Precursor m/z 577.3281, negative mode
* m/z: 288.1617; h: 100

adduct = [2M-H]-
formula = C17H23NO3
precursor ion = C34H45N2O6-
fragments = 288.1617 C17H22NO3-
rdbe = 7
instrument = Bruker timsTOF Pro 2
collision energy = 40 eV
ccs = 233.8
